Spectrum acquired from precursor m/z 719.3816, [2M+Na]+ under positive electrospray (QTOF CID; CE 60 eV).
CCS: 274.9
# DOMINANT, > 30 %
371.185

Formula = C21H24N4O
Rdbe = 12
